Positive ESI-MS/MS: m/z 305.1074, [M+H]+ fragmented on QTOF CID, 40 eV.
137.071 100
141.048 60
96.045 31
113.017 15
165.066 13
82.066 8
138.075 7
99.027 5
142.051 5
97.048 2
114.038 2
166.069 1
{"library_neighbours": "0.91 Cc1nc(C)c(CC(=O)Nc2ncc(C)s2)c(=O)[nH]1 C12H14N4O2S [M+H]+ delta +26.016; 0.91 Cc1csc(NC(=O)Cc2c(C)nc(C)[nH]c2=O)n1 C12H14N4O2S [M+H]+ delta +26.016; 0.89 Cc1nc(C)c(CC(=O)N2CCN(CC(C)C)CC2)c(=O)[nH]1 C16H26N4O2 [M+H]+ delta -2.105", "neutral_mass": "304.0994", "formula": "C14H16N4O2S", "smiles": "Cc1nc(C)c(CC(=O)Nc2nc(C3CC3)cs2)c(=O)[nH]1"}
